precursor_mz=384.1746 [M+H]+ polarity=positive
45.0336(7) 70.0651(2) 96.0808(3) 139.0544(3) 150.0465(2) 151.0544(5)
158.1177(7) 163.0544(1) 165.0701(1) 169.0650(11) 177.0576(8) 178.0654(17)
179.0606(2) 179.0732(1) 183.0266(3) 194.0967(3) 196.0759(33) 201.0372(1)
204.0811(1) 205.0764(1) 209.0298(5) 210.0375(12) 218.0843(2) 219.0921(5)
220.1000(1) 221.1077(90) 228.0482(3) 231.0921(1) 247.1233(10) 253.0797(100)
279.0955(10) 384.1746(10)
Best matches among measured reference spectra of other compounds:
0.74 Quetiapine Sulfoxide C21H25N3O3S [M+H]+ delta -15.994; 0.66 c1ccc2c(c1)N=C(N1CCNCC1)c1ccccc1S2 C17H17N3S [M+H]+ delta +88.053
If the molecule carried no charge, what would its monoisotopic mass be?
383.1667
Candidate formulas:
C21H25N3O2S (+1.5 ppm), C18H23F6NO (-2.8 ppm), C19H27FNO4P (+3.0 ppm); 37 CHNOPSFCl formulas within 5 ppm
Based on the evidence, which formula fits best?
C21H25N3O2S
Annotated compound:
quetiapine
2D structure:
OCCOCCN1CCN(C2=Nc3ccccc3Sc3ccccc32)CC1
Which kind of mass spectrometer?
Orbitrap ID-X, MSn scans merged into one pseudo-MS2
Which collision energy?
stepped or merged NCE 20/30/40/60
